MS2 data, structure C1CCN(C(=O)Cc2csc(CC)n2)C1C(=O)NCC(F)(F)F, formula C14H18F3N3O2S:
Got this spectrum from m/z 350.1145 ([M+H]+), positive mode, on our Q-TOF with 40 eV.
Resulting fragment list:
strong (>30%): 70.0653 126.0375 154.0324
medium (5-30%): 70.9951 128.0328 197.0901
weak (<5%): 156.0283 223.0900
